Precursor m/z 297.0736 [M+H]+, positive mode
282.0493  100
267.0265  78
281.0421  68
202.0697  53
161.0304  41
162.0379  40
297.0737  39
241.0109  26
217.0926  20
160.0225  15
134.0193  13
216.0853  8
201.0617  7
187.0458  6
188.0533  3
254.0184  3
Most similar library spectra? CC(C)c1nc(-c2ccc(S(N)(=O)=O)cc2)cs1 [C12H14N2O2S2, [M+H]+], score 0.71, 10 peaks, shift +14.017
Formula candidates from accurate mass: C18H13FOS (-2.7 ppm), C13H16N2O2S2 (+3.4 ppm), C12H18ClFO3S (+4.7 ppm), C9H13F5O5 (-6.7 ppm), C9H14ClFN4O4 (-8.2 ppm); 59 CHNOPSFCl formulas within 10 ppm
Neutral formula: C13H16N2O2S2
What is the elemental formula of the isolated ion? C13H17N2O2S2+
Fragment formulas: 282.0493 C12H14N2O2S2+; 281.0421 C12H13N2O2S2+; 267.0265 C11H11N2O2S2+
Can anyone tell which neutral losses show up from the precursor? CH3 (a methyl radical) to 282.0493
Notes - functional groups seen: sulfonamide, benzene ring, thiazole
Which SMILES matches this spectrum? CC(C)(C)c1nc(-c2ccc(S(N)(=O)=O)cc2)cs1
Instrument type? Bruker timsTOF Pro 2
Collision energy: 40 eV
Collision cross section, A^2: 173.8
